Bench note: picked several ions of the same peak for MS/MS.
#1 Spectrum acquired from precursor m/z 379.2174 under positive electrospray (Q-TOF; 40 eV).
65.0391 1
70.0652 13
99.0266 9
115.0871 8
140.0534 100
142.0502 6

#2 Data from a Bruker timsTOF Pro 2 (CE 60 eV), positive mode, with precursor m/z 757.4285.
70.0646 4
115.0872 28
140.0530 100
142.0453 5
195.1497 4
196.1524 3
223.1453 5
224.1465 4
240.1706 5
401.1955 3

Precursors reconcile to 378.2101 from 379.2174 as [M+H]+; 378.2106 from 757.4285 as [2M+H]+.
Which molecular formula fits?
C19H30N4O2S
Write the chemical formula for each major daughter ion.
from the [M+H]+ precursor, 140.0534 C7H10NS+; 115.0871 C5H11N2O+; 70.0652 C4H8N+
Tentative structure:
Cc1nc(C)c(C(C)NC(=O)C2CCCN2C(=O)NC2CCCCC2)s1
